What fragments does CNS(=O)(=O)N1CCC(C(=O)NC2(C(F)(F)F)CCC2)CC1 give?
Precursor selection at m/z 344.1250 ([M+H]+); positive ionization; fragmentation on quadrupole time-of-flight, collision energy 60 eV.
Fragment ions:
	82.0660 ... 100 [C5H8N+]
	84.0817 ... 29 [C5H10N+]
	80.0506 ... 13
	103.0359 ... 5 [C5H5F2+]
	67.0430 ... 5 [C4H5N+]
	93.9963 ... 5 [CH4NO2S+]
	83.0299 ... 3
